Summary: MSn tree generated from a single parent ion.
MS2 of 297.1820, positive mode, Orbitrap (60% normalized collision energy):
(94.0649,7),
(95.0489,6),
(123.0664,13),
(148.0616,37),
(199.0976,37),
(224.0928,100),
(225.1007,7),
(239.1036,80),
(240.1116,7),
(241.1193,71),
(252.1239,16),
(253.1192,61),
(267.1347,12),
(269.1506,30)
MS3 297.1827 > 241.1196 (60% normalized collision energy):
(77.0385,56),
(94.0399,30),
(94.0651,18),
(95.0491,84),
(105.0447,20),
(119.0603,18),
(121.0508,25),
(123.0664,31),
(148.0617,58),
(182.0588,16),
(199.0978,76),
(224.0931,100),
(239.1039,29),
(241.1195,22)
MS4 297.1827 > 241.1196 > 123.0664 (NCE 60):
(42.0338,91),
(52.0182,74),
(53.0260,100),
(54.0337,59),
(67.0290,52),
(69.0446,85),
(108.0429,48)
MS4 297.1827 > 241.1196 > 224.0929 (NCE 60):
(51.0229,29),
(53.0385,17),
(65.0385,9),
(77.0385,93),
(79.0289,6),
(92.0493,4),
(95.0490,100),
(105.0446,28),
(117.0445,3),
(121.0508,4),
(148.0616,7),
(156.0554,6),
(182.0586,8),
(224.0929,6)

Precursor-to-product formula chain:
C16H21N6+ -(C4H8)-> C12H13N6+ -(H3N)-> C12H10N5+
{"adduct": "[M+H]+", "formula": "C16H20N6", "smiles": "CCN(CC)c1nc(Nc2ccccc2)c2cnn(C)c2n1"}
